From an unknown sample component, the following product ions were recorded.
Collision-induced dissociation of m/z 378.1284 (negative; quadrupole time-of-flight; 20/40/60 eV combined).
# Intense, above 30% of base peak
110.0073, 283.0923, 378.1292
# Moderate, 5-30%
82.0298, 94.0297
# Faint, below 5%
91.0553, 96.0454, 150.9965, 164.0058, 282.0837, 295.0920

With [M-H]- as the ion type, we get M = 378.1284 + 1.0073 = 379.1357.
Mass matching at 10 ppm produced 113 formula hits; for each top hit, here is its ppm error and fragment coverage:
C15H20F3N3O5 +0.5 ppm, 100%
C21H21N3O2S +0.6 ppm, 100%
C15H27Cl2N5S -2.0 ppm, 100%
C13H25N5O4S2 +2.3 ppm, 100%
C16H22ClN7S +2.9 ppm, 100%
Tied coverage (C21H21N3O2S / C15H20F3N3O5). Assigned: C21H21N3O2S | +0.6 ppm | RDBE 13
Taking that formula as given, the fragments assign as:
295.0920 C17H15N2OS-, loss of C4H5NO
283.0923 C16H15N2OS-, loss of C5H5NO
164.0058 C7H4N2OS-, loss of C14H16NO
110.0073 C5H4NS-, loss of C16H16N2O2
94.0297 C5H4NO-, loss of C16H16N2OS
82.0298 C4H4NO-, loss of C17H16N2OS
Substructure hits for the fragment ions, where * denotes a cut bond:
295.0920 *CSc1ncccc1C(=O)NC1CCCc2ccccc21
283.0923 *Sc1ncccc1C(=O)NC1CCCc2ccccc21
164.0058 *CSc1ncccc1C(=O)N*
110.0073 *Sc1ncccc1*
Final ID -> Cc1cc(CSc2ncccc2C(=O)NC2CCCc3ccccc32)no1 | C21H21N3O2S
